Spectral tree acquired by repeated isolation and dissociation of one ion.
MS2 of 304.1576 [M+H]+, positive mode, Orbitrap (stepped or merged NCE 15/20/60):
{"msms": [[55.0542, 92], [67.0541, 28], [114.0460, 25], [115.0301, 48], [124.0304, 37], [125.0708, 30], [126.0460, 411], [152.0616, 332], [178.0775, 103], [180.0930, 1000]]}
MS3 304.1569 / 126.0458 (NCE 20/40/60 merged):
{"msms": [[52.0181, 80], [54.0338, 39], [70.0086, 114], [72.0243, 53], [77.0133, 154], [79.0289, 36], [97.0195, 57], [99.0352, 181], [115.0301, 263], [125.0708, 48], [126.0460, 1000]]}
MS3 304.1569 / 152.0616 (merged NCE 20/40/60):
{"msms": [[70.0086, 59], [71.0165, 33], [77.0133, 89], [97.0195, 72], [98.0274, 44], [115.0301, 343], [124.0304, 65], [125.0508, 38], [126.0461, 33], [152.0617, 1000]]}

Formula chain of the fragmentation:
C15H19FN5O+, minus C10H14N2O gives C5H5FN3+
C15H19FN5O+, minus C8H12N2O gives C7H7FN3+
Question: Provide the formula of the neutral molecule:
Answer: C15H18FN5O
Question: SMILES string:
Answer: CCc1cnc(OC2CCN(c3ncc(F)cn3)CC2)nc1
